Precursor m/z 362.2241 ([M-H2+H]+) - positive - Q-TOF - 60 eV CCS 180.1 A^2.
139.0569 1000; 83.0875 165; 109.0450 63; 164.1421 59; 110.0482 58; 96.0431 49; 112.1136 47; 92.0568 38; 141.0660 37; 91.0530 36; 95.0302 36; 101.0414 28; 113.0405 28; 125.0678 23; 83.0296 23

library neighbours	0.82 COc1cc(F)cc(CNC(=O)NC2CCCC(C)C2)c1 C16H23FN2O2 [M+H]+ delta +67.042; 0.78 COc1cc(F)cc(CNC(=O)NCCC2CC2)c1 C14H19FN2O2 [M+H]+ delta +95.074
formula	C20H30FN3O2
diagnostic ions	109.0450 = fluorobenzyl, 91.0530 = benzyl/tropylium
name	1-[1-(cyclopentylmethyl)piperidin-4-yl]-3-[(3-fluoro-5-methoxyphenyl)methyl]urea
smiles	COc1cc(F)cc(CNC(=O)NC2CCN(CC3CCCC3)CC2)c1
